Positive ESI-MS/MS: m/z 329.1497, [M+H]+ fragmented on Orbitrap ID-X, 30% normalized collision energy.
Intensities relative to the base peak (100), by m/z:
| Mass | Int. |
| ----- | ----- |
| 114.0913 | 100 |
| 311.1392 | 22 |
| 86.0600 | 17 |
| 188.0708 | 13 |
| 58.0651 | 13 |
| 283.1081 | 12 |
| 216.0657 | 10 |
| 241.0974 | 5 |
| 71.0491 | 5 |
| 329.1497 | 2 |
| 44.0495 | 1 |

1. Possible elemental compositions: C18H20N2O4 (+0.4 ppm), C10H22ClFN6O3 (-0.5 ppm), C18H26ClFS (-1.1 ppm), C12H26Cl2N4O2 (-2.6 ppm), C13H29ClN2OS2 (+4.4 ppm); 25 CHNOPSFCl formulas within 5 ppm
2. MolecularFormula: C18H20N2O4
3. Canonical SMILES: O=C(c1cc(Oc2ccccc2)ccn1)N1CCOCC1CCO
